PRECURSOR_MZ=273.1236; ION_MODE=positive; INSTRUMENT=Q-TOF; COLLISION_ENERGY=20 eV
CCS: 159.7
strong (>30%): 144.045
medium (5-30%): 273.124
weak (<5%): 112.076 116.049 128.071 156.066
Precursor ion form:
[M+H]+
Candidate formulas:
C15H16N2O3 (+0.8 ppm), C7H20N4O5S (+3.2 ppm), C8H13FN8O2 (+6.5 ppm), C13H13FN6 (-8.3 ppm), C15H16F4 (-9.1 ppm); 28 CHNOPSFCl formulas within 10 ppm
Predicted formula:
C15H16N2O3
Can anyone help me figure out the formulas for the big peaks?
144.045 C9H6NO+; 112.076 C6H10NO+
Structure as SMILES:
O=C(O)C1CCN(C(=O)c2cccc3cc[nH]c23)CC1
Library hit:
1-(1H-indole-7-carbonyl)piperidine-4-carboxylic acid
